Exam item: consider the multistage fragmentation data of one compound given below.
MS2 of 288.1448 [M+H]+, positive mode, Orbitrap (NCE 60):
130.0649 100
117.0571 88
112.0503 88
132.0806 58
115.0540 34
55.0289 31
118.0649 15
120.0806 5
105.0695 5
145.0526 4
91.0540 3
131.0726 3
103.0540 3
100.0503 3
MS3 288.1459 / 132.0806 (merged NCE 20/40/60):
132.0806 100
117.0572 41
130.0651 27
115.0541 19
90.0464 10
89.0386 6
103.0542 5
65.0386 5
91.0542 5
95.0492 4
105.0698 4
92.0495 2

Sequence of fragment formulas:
C14H18N5O2+, minus C5H8N4O2 gives C9H10N+
1. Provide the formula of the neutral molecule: C14H17N5O2
2. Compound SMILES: Cn1cnn(CC(=O)N2CCCC2c2cccnc2)c1=O
